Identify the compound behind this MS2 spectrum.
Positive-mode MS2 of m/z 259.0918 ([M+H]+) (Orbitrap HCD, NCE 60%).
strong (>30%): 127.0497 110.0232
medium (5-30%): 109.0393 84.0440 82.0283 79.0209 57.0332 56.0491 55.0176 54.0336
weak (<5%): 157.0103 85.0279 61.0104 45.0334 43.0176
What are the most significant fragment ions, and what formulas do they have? 127.0497 C5H7N2O2+, 110.0232 C5H4NO2+, 109.0393 C5H5N2O+, 57.0332 C3H5O+, 55.0176 C3H3O+
Give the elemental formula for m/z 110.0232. C5H4NO2+
Based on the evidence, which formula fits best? C10H14N2O6
How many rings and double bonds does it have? 5
Biosynthetic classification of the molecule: Carbohydrates; Nucleosides
Structure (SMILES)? Cc1cn(C2OC(CO)C(O)C2O)c(=O)[nH]c1=O
Name: 5-Methyluridine
